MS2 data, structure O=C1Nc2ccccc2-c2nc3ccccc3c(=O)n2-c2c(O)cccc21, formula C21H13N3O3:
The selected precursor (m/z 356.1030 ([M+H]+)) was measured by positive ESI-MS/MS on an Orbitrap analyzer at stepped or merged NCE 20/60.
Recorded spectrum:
**STRONG** 356.103
**MEDIUM** 209.071, 255.076, 237.066, 181.076, 146.024
**WEAK** 182.060, 287.082, 338.092, 120.044, 90.034, 210.055
